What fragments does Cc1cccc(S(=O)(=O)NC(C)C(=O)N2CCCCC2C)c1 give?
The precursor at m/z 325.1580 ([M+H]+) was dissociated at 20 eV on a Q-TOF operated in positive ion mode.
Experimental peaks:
idx	m/e	Abundance
1	91.0545	4.0
2	100.1124	61.7
3	126.0918	8.2
4	155.0170	17.2
5	198.0592	87.8
6	200.0558	5.5
7	279.1525	2.7
8	282.1159	12.8
9	307.1475	5.3
10	325.1585	100.0
Collision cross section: 175.7
